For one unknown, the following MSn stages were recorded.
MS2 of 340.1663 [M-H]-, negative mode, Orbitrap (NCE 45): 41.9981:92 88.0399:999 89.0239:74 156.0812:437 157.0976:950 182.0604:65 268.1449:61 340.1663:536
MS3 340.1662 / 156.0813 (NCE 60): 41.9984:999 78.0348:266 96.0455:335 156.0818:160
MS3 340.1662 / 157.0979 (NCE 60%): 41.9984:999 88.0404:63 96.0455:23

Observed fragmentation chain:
C19H22N3O3-, minus C8H12N2O3 gives C11H10N-
C19H22N3O3-, minus C12H9NO gives C7H13N2O2-
{"formula": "C19H23N3O3", "smiles": "COCC(=O)N1CCN(C(=O)c2c[nH]cc2Cc2ccccc2)CC1"}
